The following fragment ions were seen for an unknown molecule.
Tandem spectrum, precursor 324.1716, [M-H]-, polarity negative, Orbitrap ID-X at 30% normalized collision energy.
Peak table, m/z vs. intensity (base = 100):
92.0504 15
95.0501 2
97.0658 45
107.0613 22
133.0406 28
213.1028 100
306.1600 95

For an [M-H]- ion, the uncharged species has mass 324.1716 + 1.0073 = 325.1789 Da.
5 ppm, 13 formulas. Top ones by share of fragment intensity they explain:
C19H23N3O2 -0.5 ppm, 100%
C9H21F2N9O2 +0.8 ppm, 91%
C10H25FN7O2P -0.8 ppm, 91%
C11H27N5O4S +1.5 ppm, 79%
C12H20FN9O +4.3 ppm, 100%
Tied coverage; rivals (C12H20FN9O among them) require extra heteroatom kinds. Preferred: C19H23N3O2, -0.5 ppm, RDBE 10.
Consistent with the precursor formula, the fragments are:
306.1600 C19H20N3O-, loss of water (H2O)
213.1028 C13H13N2O-, loss of C6H9NO
133.0406 C7H5N2O-, loss of C12H17NO
107.0613 C6H7N2-, loss of C13H15NO2
97.0658 C6H9O-, loss of C13H13N3O
92.0504 C6H6N-, loss of C13H16N2O2
In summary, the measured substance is Nc1ccccc1NC(=O)CCCCCC(=O)Nc1ccccc1, of composition C19H23N3O2.
